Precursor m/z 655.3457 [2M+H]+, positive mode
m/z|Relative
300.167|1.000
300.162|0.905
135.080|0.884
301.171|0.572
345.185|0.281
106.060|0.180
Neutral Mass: 327.1695
Formula: C17H21N5O2
Smiles: Cc1ccc(CN2CCC(NC(=O)Cc3cnnn3C)C2=O)cc1
Name: 2-(1-methyl-1H-1,2,3-triazol-5-yl)-N-{1-[(4-methylphenyl)methyl]-2-oxopyrrolidin-3-yl}acetamide
Instrument: Bruker timsTOF Pro 2
Collision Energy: 60 eV
Ccs: 238.2
